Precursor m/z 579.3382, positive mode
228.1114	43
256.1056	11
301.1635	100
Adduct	[2M+Na]+
Neutral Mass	278.1743
Formula	C14H22N4O2
Fragments	301.1635 C14H22N4NaO2+, 256.1056 C12H15N3NaO2+, 228.1114 C11H15N3NaO+
Smiles	n1ccc(N(C)C)cc1C(=O)NC(C)(C)C(=O)N(C)C
Instrument	Bruker timsTOF Pro 2
Collision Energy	20/40/60 eV combined
Ccs	244.9
